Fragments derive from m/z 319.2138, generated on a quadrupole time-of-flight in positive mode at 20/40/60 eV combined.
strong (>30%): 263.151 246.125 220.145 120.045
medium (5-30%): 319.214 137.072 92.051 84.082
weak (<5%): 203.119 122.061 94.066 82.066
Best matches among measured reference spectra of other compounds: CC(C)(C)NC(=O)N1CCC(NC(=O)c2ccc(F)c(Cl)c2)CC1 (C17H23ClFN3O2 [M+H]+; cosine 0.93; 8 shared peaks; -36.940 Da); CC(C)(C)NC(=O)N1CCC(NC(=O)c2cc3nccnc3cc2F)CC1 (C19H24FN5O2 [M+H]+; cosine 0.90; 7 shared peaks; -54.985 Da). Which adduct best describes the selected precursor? [M+H]+. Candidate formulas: C14H27FN4O3 (-0.6 ppm), C17H26N4O2 (+3.0 ppm), C14H30N4O2S (-7.6 ppm), C10H23FN10O (+7.8 ppm), C12H24F2N8 (-8.4 ppm); 14 CHNOPSFCl formulas within 10 ppm. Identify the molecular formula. C17H26N4O2. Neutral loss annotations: C4H8 (butene) to 263.151. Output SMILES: Cc1cncc(C(=O)NC2CCN(C(=O)NC(C)(C)C)CC2)c1. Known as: N-[1-(tert-butylcarbamoyl)piperidin-4-yl]-5-methylpyridine-3-carboxamide.
